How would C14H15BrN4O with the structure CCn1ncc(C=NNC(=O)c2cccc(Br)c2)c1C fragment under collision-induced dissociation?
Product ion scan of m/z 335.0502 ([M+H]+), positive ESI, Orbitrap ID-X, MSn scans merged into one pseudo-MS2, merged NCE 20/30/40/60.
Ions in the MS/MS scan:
Abundant (over 30%): m/z 335.0506 [C14H16BrN4O+] 136.0868 [C7H10N3+] 182.9441 [C7H4BrO+] 108.0554 [C5H6N3+] 76.0307 [C6H4+] 182.9555
Less abundant (5 to 30%): m/z 172.9597 111.0915 [C6H11N2+] 75.0229 [C6H3+] 54.0337 50.0151 81.0445 [C4H5N2+]
